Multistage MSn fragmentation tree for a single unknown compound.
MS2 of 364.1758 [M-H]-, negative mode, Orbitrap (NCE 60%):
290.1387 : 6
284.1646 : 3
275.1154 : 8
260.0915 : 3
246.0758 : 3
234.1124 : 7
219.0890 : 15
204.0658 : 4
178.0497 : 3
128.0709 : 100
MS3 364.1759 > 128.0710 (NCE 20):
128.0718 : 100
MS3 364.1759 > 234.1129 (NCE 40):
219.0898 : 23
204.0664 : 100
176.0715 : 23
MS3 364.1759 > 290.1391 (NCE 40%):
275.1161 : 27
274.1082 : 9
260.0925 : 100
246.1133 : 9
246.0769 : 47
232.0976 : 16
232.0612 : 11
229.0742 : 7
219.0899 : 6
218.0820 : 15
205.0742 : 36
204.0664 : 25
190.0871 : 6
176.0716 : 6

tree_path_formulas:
C19H26NO6- -(C13H16O4)-> C6H10NO2-
C19H26NO6- -(C6H10O3)-> C13H16NO3-
C19H26NO6- -(C3H6O2)-> C16H20NO4-
Which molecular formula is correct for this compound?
C19H27NO6
Canonical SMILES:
CCC(C(=O)N1CCCCC1C(=O)O)c1cc(OC)c(OC)c(OC)c1
